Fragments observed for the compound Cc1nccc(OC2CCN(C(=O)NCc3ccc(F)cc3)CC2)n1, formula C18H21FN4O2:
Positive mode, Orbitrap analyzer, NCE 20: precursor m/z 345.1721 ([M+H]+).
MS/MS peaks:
(56.049, 2) C3H6N+
(84.080, 81) C5H10N+
(109.045, 3) C7H6F+
(110.060, 4) C6H8NO+
(111.055, 91) C5H7N2O+
(235.124, 100) C13H16FN2O+
(345.173, 2) C18H22FN4O2+
